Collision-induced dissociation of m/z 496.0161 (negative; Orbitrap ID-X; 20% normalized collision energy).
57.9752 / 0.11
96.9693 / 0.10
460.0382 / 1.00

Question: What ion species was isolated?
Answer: [M+Cl]-
Question: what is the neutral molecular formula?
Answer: C18H15N5O6S2
Question: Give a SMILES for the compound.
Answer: COc1nccnc1NS(=O)(=O)c1ccc(NC(=O)C=Cc2ccc([N+](=O)[O-])s2)cc1
Question: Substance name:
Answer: Necrosulfonamide
